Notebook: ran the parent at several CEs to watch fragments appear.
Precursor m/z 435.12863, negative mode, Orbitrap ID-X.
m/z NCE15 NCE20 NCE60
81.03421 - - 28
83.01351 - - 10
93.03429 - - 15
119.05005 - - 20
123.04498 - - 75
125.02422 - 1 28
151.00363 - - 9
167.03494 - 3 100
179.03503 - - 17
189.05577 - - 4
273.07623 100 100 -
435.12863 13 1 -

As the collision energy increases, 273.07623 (C15H13O5-) gives way to 167.03494 (C8H7O4-) as the dominant ion.
{"adduct": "[M-H]-", "formula": "C21H24O10", "np_class": "Shikimates and Phenylpropanoids; Flavonoids", "smiles": "O=C(CCc1ccc(O)cc1)c1c(O)cc(O)cc1OC1OC(CO)C(O)C(O)C1O", "name": "Phlorizin"}
